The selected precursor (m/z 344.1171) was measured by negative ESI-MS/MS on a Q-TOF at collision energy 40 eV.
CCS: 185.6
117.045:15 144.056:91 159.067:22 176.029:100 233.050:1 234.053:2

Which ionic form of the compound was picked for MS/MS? [M-H]-
Molecular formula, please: C16H19N5O2S
What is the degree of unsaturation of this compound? 10
What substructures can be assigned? amide, imide, urea, thioether, benzene ring
Putative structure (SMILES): O=C(CSc1nncn1-c1ccccc1)NC(=O)NC1CCCC1
What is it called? 1-cyclopentyl-3-{2-[(4-phenyl-4H-1,2,4-triazol-3-yl)sulfanyl]acetyl}urea
